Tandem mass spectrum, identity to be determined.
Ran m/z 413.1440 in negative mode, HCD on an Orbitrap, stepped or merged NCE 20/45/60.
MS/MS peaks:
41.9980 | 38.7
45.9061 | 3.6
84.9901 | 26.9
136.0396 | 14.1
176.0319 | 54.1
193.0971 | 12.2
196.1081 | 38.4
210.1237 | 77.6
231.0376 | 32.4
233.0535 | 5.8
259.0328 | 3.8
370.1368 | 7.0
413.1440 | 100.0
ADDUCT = [M-H]-
NEUTRAL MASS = 414.1515
PRECURSOR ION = C18H20F3N4O4-
FRAGMENTS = 370.1368 C17H19F3N3O3-; 84.9901 CF3O-; 41.9980 CNO-
NEUTRAL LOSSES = CHNO (isocyanic acid) to 370.1368
DIAGNOSTIC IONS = 41.9980 = cyanate
FORMULA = C18H21F3N4O4
RDBE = 9
GROUPS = amide, imide, tertiary amine, urea, benzene ring, piperidine, trifluoromethyl
SMILES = CCN1CCC2(CC1)NC(=O)N(CC(=O)Nc1ccc(OC(F)(F)F)cc1)C2=O
